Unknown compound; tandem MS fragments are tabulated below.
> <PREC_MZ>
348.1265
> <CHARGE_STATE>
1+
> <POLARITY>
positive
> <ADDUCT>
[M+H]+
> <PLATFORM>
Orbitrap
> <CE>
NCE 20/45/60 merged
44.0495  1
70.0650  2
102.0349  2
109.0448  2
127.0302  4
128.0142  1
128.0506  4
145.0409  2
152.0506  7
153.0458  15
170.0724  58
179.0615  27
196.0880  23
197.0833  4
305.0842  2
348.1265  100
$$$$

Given [M+H]+, one obtains M = 348.1265 - 1.0073 = 347.1192 Da.
Elemental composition C16H15F2N5O2 (-0.5 ppm, RDBE 11), picked from 36 formulas within 5 ppm.
Reading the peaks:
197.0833 C8H10FN4O+, loss of C8H6FNO
196.0880 C9H11FN3O+, loss of C7H5FN2O
179.0615 C9H8FN2O+, loss of C7H8FN3O
170.0724 C7H9FN3O+, loss of C9H7FN2O
153.0458 C7H6FN2O+, loss of C9H10FN3O
127.0302 C5H4FN2O+, loss of C11H12FN3O
Matched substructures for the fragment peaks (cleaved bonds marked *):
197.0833 *c1nc(N2CCN(*)CC2)[nH]c(=O)c1F
196.0880 *CCN(CC*)c1nc(C)c(F)c(=O)[nH]1
153.0458 *N(*)c1nc2ccc(F)cc2o1
127.0302 *c1nc(C)c(F)c(=O)[nH]1
Match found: C16H15F2N5O2 / Cc1nc(N2CCN(c3nc4ccc(F)cc4o3)CC2)[nH]c(=O)c1F
